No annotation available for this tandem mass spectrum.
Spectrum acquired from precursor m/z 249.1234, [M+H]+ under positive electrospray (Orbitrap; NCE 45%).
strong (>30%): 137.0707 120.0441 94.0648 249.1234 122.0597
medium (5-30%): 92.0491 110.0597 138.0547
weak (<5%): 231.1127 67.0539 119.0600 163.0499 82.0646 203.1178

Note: [M+H]+ assumed; M = 249.1234 - 1.0073 = 248.1161 Da.
5 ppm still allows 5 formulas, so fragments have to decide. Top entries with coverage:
C13H16N2O3 +0.1 ppm, 100%
C11H18F2N2S +1.0 ppm, 19%
C8H17ClN6O +3.6 ppm, 20%
C7H17N6O2P +4.3 ppm, 71%
best_formula=C13H16N2O3 ppm_error=+0.1 rdbe=7
With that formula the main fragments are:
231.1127 C13H15N2O2+, loss of water (H2O)
138.0547 C7H8NO2+, loss of C6H9NO
137.0707 C7H9N2O+, loss of C6H8O2
122.0597 C7H8NO+, loss of C6H9NO2
120.0441 C7H6NO+, loss of C6H11NO2
110.0597 C6H8NO+, loss of C7H9NO2
94.0648 C6H8N+, loss of C7H9NO3
92.0491 C6H6N+, loss of C7H11NO3
67.0539 C5H7+, loss of C8H10N2O3
Everything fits O=C(NC1CCC(C(=O)O)C1)c1ccc(C)nc1, a C13H16N2O3 molecule.
